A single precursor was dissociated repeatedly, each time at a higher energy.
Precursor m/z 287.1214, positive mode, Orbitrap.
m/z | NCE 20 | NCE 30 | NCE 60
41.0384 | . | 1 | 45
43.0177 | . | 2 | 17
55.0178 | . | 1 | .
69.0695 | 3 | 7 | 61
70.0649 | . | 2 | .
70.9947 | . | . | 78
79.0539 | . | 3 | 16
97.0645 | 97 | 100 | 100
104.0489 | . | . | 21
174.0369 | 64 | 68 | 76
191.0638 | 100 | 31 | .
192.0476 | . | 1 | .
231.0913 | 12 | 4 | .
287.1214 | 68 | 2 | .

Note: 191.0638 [C10H11N2S+] is the top peak at low CE, replaced by 97.0645 [C6H9O+] once the energy is high.
Adduct:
[M+H]+
Peak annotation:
191.0638 C10H11N2S+; 174.0369 C10H8NS+; 97.0645 C6H9O+; 79.0539 C6H7+; 69.0695 C5H9+; 43.0177 C2H3O+; 41.0384 C3H5+
Identify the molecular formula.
C16H18N2OS
Structure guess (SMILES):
CC1(C)CC1C(=O)NCc1csc(-c2ccccc2)n1
